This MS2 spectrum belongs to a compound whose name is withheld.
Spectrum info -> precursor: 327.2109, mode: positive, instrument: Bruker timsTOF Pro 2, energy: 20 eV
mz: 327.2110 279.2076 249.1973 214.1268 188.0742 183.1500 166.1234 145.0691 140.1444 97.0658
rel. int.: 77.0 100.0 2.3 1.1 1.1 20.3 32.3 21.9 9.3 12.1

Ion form [M+H]+; neutral M computed as 327.2109 - 1.0073 = 326.2036.
For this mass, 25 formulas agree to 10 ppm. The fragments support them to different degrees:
C17H30N2O2S +2.5 ppm, 100%
C10H27FN8OS +7.3 ppm, 84%
C14H26N6O3 -9.2 ppm, 88%
C17H27FN2O3 +9.4 ppm, 89%
m/z 145.0691 fits C17H30N2O2S (as C7H13OS+) and rules out C17H27FN2O3.
Scoring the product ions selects C17H30N2O2S (mass error +2.5 ppm, RDBE 4).
The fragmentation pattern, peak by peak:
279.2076 C16H27N2O2+, loss of methanethiol (CH4S)
183.1500 C10H19N2O+, loss of C7H12OS
166.1234 C10H16NO+, loss of C7H15NOS
145.0691 C7H13OS+, loss of C10H18N2O
97.0658 C6H9O+, loss of C11H22N2OS
Putative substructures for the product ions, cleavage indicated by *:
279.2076 *C1(CNC(=O)N2CCC3(CCCC3)CC2)CCOCC1
183.1500 *NC(=O)N1CCC2(CCCC2)CC1
166.1234 *C(=O)N1CCC2(CCCC2)CC1
145.0691 *CC1(SC)CCOCC1
What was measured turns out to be CSC1(CNC(=O)N2CCC3(CCCC3)CC2)CCOCC1, i.e. C17H30N2O2S.
